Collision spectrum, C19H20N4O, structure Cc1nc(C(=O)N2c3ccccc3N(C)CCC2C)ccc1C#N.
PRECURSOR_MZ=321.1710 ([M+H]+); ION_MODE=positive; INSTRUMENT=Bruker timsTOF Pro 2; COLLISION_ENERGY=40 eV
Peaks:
# w [below 5%]
130.0657,144.0813,145.0790,158.0970,160.1012,247.0984,303.1612
# m [5-30%]
117.0453,119.0613,147.0558,147.0925,149.0714,161.0715,161.1078,175.1233,176.1312,249.1138,261.1138
# s [above 30% of base peak]
133.0766
